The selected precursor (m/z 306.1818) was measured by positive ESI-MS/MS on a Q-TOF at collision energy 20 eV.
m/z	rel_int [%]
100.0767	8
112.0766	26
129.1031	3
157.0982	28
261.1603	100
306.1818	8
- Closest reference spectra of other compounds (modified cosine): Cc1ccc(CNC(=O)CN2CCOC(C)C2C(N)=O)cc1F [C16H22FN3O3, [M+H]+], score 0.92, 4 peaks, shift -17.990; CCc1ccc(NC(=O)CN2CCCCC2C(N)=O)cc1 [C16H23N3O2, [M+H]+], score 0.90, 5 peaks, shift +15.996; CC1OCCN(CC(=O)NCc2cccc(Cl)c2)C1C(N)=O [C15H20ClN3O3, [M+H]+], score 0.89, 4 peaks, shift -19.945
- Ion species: [M+H]+
- Monoisotopic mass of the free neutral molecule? 305.1739
- Possible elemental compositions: C16H23N3O3 (+1.9 ppm), C14H25F2N3S (+2.6 ppm), C9H20FN9O2 (+7.0 ppm); 16 CHNOPSFCl formulas within 10 ppm
- Chemical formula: C16H23N3O3
- What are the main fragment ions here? 261.1603 C15H21N2O2+; 157.0982 C7H13N2O2+; 112.0766 C6H10NO+; 100.0767 C5H10NO+
- Candidate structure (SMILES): CCc1cccc(NC(=O)CN2CCOC(C)C2C(N)=O)c1
